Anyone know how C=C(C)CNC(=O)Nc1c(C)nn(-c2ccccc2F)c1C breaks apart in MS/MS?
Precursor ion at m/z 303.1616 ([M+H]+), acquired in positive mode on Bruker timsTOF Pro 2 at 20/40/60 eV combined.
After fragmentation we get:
- > 30 %: 232.0891, 303.1624, 136.0563
- 5–30 %: 122.0458, 189.0830, 95.0297, 121.0402, 95.0608
- ≤ 5 %: 111.0506, 163.0677, 148.0563, 109.0453
CCS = 174.4
